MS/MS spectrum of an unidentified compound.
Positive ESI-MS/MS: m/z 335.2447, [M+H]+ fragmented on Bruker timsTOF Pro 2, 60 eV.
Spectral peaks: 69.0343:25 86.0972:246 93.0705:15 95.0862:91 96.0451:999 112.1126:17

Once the [M+H]+ adduct is accounted for, M = 335.2447 - 1.0073 = 334.2374 Da.
Accurate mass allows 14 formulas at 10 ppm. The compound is C18H30N4O2 (+1.6 ppm, 6 rings plus double bonds).
So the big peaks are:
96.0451 C5H6NO+, loss of C13H25N3O
95.0862 C7H11+, loss of C11H20N4O2
86.0972 C5H12N+, loss of C13H19N3O2
Identified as 3-[(5-methyl-1,3-oxazol-4-yl)methyl]-1-{[1-(piperidin-1-yl)cyclohexyl]methyl}urea (C18H30N4O2); SMILES: Cc1ocnc1CNC(=O)NCC1(N2CCCCC2)CCCCC1
